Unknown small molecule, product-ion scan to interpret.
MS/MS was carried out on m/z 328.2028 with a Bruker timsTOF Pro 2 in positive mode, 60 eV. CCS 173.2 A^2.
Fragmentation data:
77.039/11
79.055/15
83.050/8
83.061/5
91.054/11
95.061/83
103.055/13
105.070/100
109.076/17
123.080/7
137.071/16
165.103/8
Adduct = [M+H]+
Precursor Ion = C19H26N3O2+
Formula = C19H25N3O2
Groups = amide; benzene ring; pyrazole
Smiles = CC(CC(=O)NC1CCCOC1c1cnn(C)c1)c1ccccc1
